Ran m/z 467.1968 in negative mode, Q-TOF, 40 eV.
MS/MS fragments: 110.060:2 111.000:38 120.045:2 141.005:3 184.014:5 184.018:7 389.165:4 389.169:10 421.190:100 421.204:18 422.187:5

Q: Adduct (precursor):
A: [M+HCOO]-
Q: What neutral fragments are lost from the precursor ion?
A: CH2O2 (formic acid from the adduct) to 421.190
Q: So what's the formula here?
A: C22H31ClN2O4
Q: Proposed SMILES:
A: C1(NC(=O)C2CCN(C(=O)c3cc(Cl)ccc3OC)CC2)C(C)C(OC)C1(C)C
